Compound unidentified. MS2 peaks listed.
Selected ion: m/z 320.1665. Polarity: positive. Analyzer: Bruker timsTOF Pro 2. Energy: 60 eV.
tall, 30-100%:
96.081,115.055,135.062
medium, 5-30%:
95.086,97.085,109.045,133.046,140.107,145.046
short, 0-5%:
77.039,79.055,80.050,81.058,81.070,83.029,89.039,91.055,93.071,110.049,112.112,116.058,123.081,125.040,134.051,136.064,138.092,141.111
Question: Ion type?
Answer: [M+H]+
Question: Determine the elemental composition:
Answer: C18H22FNO3
Question: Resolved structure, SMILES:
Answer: O=C(O)CCC1CCCN(C(=O)CC=Cc2ccc(F)cc2)C1
